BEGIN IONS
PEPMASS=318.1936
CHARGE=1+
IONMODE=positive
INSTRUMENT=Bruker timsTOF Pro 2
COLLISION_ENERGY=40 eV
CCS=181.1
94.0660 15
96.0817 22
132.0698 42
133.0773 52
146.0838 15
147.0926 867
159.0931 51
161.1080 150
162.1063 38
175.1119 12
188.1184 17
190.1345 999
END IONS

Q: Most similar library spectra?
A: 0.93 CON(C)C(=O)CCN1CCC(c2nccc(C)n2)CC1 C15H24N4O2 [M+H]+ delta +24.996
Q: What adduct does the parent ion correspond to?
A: [M+H]+
Q: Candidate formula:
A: C16H23N5O2
Q: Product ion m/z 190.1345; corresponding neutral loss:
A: C5H8N2O2
Q: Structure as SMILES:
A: Cc1ccnc(C2CCN(CC(=O)N3CCNC(=O)C3)CC2)n1
